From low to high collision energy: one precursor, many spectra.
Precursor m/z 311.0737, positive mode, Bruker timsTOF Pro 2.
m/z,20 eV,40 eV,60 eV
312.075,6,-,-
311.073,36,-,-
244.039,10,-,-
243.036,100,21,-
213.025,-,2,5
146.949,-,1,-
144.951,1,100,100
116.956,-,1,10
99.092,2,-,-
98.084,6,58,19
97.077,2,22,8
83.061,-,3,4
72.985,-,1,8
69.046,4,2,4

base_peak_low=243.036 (C10H12ClN2OS+); base_peak_high=144.951 (C5H2ClOS+)
Which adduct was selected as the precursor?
[M+H]+
Molecular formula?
C13H15ClN4OS
Identify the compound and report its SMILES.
C1CN(C(=O)c2ccc(Cl)s2)CC(c2ncc[nH]2)N1C
